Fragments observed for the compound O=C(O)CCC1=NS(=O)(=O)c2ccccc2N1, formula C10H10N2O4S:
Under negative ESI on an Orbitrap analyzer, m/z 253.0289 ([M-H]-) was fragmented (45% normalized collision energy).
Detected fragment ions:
          m/z INTENSITY (%)    annotation
-----------------------------------------
      235.017             7   C10H7N2O3S-
      209.038           100    C9H9N2O2S-
      207.023             7    C9H7N2O2S-
      194.015             3    C8H6N2O2S-
      155.004             7     C6H5NO2S-
      145.076             7       C9H9N2-
      130.053             2       C8H6N2-
      107.037             8
